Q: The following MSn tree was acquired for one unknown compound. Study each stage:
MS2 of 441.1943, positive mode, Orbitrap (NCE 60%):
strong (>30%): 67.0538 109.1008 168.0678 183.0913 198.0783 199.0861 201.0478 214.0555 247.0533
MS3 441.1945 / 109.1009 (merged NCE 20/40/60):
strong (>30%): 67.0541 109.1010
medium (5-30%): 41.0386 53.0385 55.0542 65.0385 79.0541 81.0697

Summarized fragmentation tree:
C23H29N4O3S+, minus C15H16N4O3S gives C8H13+
{"adduct": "[M+H]+", "formula": "C23H28N4O3S", "smiles": "c1(C)ccc(N2CN(CC(=O)NCCC3=CCCCC3)S(=O)(=O)c3cccnc32)cc1"}
